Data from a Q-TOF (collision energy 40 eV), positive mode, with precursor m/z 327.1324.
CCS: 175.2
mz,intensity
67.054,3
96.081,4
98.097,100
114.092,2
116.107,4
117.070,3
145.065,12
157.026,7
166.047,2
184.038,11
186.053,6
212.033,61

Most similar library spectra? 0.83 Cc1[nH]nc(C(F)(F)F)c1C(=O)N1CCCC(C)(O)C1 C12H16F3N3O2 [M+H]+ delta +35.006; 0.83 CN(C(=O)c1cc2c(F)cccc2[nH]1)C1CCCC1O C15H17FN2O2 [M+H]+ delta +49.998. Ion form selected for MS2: [M+H]+. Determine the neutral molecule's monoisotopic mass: 326.1242. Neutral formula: C16H17F3N2O2. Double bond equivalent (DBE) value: 8. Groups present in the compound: amide, alcohol, benzene ring, indole, trifluoromethyl. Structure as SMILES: CN(C(=O)c1cc2ccc(C(F)(F)F)cc2[nH]1)C1CCCC1O.
